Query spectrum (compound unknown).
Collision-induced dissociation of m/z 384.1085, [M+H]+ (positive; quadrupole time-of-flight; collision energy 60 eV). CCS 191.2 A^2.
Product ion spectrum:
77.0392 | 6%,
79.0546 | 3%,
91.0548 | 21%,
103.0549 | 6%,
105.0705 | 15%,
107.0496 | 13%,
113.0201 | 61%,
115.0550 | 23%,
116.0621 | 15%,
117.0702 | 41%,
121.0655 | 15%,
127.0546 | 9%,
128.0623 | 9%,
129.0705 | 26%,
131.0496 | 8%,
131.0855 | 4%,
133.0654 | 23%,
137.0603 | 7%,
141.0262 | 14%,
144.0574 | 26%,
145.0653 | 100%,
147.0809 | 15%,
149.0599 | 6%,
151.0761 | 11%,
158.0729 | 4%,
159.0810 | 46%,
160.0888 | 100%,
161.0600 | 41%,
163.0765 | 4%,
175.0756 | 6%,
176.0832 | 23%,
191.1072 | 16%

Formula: C18H19F2NO4S
Groups: methoxy; sulfonamide; benzene ring; pyrrolidine; aryl fluoride
Smiles: COc1ccc(C2CCCN2S(=O)(=O)c2ccc(F)c(F)c2)cc1OC
